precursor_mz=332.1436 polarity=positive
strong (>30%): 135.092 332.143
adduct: [M+H]+
candidate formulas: C12H16F3N7O (-1.6 ppm), C17H21N3O2S (+2.6 ppm), C10H22FN3O8 (-8.4 ppm), C10H26N3O5PS (+9.8 ppm); 55 CHNOPSFCl formulas within 10 ppm
formula: C17H21N3O2S
fragments: 135.092 C8H11N2+
smiles: C(NS(=O)(=O)c1ccc2c(c1)CCC2)c1cn2c(n1)CCCC2
instrument: Bruker timsTOF Pro 2
collision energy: 20 eV
ccs: 184.9
